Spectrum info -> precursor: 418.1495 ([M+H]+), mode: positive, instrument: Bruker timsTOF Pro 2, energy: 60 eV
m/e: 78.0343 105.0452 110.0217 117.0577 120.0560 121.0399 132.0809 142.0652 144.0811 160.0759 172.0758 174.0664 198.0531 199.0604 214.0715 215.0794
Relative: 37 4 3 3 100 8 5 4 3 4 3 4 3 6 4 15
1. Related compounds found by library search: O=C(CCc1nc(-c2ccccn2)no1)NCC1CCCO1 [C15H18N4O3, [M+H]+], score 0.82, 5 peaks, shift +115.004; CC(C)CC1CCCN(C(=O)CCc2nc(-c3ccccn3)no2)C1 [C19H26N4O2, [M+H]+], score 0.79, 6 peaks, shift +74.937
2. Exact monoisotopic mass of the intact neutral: 417.1413
3. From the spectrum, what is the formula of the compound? C20H18F3N5O2
4. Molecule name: 3-[3-(pyridin-2-yl)-1,2,4-oxadiazol-5-yl]-N-[2-(2,2,2-trifluoroethyl)-2,3-dihydro-1H-isoindol-4-yl]propanamide
5. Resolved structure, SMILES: O=C(CCc1nc(-c2ccccn2)no1)Nc1cccc2c1CN(CC(F)(F)F)C2
